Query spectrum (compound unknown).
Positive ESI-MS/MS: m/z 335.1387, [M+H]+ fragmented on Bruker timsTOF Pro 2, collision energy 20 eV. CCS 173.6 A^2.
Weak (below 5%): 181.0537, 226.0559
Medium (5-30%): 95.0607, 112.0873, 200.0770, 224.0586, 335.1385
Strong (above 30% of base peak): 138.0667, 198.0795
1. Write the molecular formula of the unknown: C15H19ClN6O
2. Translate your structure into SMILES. Cn1ccnc1CNC(=O)NC1CCN(c2ncccc2Cl)C1
